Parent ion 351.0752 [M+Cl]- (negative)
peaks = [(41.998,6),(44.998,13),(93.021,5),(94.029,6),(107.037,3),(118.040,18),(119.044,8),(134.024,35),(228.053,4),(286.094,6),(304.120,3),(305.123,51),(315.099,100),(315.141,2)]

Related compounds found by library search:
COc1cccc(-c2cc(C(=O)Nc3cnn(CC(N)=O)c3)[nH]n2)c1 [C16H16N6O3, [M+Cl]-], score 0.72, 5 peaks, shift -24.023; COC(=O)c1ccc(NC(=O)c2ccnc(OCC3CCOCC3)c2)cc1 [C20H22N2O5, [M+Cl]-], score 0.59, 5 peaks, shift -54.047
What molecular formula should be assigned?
C16H16N2O5
Peak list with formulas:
315.099 C16H15N2O5-; 94.029 C5H4NO-; 44.998 CHO2-
Functional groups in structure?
amide, methoxy, benzene ring, pyridine
Write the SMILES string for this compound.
COCCOc1cc(C(=O)Nc2ccc3c(c2)OCO3)ccn1
Which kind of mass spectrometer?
Orbitrap ID-X
CE:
stepped or merged NCE 15/20/60
